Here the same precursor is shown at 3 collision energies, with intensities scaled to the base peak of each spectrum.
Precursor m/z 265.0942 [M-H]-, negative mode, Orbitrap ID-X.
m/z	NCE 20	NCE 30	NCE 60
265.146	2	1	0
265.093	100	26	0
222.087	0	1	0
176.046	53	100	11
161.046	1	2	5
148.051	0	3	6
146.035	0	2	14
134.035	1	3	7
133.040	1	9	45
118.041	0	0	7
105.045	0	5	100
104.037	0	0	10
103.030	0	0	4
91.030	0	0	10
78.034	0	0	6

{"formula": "C11H14N4O4", "class": "Organoheterocyclic compounds > Pyrrolopyrimidines", "name": "Forodesine", "smiles": "[nH]1cc(C2NC(CO)C(O)C2O)c2[nH]cnc(=O)c12"}
